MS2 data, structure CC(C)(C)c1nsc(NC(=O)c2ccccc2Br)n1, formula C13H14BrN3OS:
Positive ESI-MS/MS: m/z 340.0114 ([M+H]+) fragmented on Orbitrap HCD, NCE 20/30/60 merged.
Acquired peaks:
s, above 30% of base peak: [340.0112 [C13H15BrN3OS+], 182.9440 [C7H4BrO+]]
m, 5-30%: [256.9381, 213.9323, 172.9593, 94.0409]
w, below 5%: [186.9208]
